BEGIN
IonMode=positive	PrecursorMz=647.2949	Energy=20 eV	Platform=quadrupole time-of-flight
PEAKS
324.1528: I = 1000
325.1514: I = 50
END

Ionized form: [2M+H]+. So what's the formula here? C16H19F2N3O2. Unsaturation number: 8.
